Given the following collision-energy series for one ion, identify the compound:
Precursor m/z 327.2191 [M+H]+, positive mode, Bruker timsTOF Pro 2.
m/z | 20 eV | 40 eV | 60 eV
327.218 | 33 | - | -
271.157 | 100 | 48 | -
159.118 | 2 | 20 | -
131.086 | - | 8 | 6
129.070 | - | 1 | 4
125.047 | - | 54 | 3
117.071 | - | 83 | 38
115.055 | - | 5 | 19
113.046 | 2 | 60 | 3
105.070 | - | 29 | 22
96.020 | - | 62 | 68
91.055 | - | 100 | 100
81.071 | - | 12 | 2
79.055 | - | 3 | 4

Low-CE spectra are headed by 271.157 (C15H19N4O+); high-CE spectra are headed by 91.055 (C7H7+).
- Fragmentation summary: 271.157 C15H19N4O+, 159.118 C12H15+, 125.047 C4H5N4O+, 117.071 C9H9+, 115.055 C9H7+, 105.070 C8H9+, 96.020 C3H2N3O+, 91.055 C7H7+
- Identify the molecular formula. C19H26N4O
- Give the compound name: 1-(1-tert-butyl-1H-1,2,4-triazole-3-carbonyl)-3-methyl-3-phenylpiperidine
- Top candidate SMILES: CC1(c2ccccc2)CCCN(C(=O)c2ncn(C(C)(C)C)n2)C1
